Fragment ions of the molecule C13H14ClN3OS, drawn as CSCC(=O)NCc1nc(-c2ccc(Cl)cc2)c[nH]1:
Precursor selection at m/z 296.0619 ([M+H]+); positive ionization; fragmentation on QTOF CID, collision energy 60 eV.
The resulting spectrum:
mz	intensity	ion
101.039	13.4
102.047	22.9
111.000	3.1
116.050	2.4
117.057	3.4
137.016	100.0
138.012	41.5	C5H4N3S+
150.011	2.7
151.019	18.0
155.061	4.7	C10H7N2+
156.069	4.4	C10H8N2+
164.027	13.6	C7H6N3S+
191.038	20.8	C10H8ClN2+
Collision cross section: 173.0
